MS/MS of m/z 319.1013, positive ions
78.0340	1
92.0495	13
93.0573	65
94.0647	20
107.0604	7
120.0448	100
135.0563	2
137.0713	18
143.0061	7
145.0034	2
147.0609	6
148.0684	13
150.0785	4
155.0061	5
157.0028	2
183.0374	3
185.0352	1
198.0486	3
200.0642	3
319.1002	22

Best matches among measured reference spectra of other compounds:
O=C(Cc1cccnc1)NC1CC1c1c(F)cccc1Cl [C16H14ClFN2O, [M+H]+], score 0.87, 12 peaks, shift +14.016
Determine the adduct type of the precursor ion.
[M+H]+
Molecular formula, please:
C17H16ClFN2O
Peak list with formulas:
137.0713 C7H9N2O+, 120.0448 C7H6NO+, 94.0647 C6H8N+, 93.0573 C6H7N+, 92.0495 C6H6N+
Which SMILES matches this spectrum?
O=C(Cc1cccnc1)NCC1(c2ccc(F)cc2Cl)CC1
Instrument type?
Bruker timsTOF Pro 2
Which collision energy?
40 eV
Collision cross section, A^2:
169.2
